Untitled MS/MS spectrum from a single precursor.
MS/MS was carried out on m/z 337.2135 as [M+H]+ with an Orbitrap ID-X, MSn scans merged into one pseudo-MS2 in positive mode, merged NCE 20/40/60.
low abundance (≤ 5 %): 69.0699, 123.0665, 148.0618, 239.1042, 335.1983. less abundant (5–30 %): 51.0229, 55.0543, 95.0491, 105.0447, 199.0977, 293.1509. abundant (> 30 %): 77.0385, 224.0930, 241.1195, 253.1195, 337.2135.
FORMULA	C19H24N6
SMILES	CC1CC(C)CN(c2nc(Nc3ccccc3)c3cnn(C)c3n2)C1
